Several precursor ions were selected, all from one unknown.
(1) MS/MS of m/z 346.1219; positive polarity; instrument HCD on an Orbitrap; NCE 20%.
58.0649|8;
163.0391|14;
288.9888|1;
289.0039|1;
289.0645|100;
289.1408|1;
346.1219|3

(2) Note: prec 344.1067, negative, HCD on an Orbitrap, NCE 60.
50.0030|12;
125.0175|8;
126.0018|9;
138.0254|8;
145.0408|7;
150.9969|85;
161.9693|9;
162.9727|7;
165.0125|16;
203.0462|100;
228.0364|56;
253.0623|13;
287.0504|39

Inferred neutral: 345.1146 from 346.1219 as [M+H]+, 345.1140 from 344.1067 as [M-H]-
{"formula": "C17H19N3O3S", "fragments": "from the [M-H]- precursor, 287.0504 C14H11N2O3S-, 228.0364 C12H8N2OS-, 165.0125 C7H5N2OS-, 150.9969 C6H3N2OS-, 138.0254 C6H6N2S-", "smiles": "CCN1CCc2nc(NC(=O)c3ccc(C(=O)OC)cc3)sc2C1", "name": "METHYL 4-({5-ETHYL-4H,5H,6H,7H-[1,3]THIAZOLO[5,4-C]PYRIDIN-2-YL}CARBAMOYL)BENZOATE"}
